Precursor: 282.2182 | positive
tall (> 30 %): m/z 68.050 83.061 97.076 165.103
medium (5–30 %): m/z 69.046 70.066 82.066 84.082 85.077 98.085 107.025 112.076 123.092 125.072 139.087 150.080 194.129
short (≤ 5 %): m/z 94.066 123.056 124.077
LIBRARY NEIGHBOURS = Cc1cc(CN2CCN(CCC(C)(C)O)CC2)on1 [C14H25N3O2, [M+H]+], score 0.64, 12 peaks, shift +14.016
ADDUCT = [M+H]+
NEUTRAL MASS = 281.2103
FORMULA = C15H27N3O2
FRAGMENTS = 165.103 C9H13N2O+; 97.076 C5H9N2+; 68.050 C4H6N+
SMILES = CC(C)(C#N)C(=O)N1CCN(CC(O)C(C)(C)C)CC1
INSTRUMENT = Bruker timsTOF Pro 2
COLLISION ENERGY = 60 eV
CCS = 175.2
